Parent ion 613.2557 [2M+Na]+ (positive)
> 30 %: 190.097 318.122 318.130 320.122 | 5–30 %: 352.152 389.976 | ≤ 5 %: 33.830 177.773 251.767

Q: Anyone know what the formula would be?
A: C16H22ClNO2
Q: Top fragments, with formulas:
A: 318.122 C16H22ClNNaO2+
Q: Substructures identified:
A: amide; alcohol; benzene ring; aryl chloride
Q: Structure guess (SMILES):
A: Cc1cc(C(=O)N2CCC(O)CC(C)(C)C2)ccc1Cl
Q: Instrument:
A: Bruker timsTOF Pro 2
Q: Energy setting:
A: 60 eV
Q: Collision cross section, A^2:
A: 251.7
